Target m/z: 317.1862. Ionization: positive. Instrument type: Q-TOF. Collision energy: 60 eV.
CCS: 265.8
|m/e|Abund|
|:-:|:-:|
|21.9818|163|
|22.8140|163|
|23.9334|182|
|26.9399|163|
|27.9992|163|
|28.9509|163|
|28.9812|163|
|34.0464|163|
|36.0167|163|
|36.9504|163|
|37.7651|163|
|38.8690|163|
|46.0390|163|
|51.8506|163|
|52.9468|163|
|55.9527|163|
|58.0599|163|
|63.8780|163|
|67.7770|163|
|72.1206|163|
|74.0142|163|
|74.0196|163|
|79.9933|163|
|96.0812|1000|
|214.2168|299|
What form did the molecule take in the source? [M+H]+
Formulas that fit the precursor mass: C18H24N2O3 (+0.7 ppm), C15H28ClF3O (+2.7 ppm), C16H29O4P (-4.5 ppm); 25 CHNOPSFCl formulas within 10 ppm
Deduce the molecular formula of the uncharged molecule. C18H24N2O3
Structure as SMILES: C(Oc1ccc(C)c(C)c1)C(=O)NC(C)(C)c1c(C)noc1C
